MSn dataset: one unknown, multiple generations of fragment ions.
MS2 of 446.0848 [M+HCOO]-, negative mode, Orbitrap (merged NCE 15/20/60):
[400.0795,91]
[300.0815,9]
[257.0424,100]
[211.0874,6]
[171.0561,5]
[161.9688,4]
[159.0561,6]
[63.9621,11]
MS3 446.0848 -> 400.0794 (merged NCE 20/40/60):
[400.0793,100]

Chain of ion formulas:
C20H20N3O5S2- -(CH2O2)-> C19H18N3O3S2-
Question: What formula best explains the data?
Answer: C19H19N3O3S2
Question: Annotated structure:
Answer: O=C(c1ccc2cc[nH]c2c1)N1CC2CC1CC2NS(=O)(=O)c1cccs1
